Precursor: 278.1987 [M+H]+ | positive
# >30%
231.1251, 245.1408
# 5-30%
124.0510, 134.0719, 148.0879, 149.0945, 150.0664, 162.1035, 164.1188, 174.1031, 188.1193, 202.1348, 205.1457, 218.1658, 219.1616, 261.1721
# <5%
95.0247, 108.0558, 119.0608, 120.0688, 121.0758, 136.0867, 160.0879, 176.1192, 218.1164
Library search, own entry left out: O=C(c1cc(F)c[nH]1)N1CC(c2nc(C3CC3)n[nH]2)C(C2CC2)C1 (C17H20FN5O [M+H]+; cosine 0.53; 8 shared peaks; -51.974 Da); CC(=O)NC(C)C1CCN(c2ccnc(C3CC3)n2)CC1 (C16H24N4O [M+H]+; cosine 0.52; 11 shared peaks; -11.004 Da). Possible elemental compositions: C14H23N5O (+4.2 ppm), C11H27N5OS (-8.0 ppm), C13H27NO5 (+9.0 ppm); 7 CHNOPSFCl formulas within 10 ppm. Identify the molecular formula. C14H23N5O. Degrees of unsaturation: 6. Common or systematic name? [1-(2-tert-butylpyrimidin-4-yl)piperidin-4-yl]urea. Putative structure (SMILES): c1cc(N2CCC(NC(N)=O)CC2)nc(C(C)(C)C)n1. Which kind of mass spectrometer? Bruker timsTOF Pro 2. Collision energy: 60 eV.
